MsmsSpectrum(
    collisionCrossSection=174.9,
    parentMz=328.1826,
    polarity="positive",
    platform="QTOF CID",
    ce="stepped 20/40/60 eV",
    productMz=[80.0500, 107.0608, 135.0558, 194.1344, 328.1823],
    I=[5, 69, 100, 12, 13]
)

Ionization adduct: [M+H]+. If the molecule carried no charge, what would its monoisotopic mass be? 327.1747. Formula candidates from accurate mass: C19H22FN3O (+1.9 ppm), C18H27ClFNO (-3.7 ppm), C19H25N3S (-4.9 ppm), C10H26ClN7O3 (-9.9 ppm); 29 CHNOPSFCl formulas within 10 ppm. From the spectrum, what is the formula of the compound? C19H22FN3O. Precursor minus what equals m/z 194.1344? C7H6N2O. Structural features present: amide; benzene ring; pyrimidine; aryl fluoride. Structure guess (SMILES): O=C(CCc1ccncn1)N1CCCC(c2ccc(F)cc2)CC1.
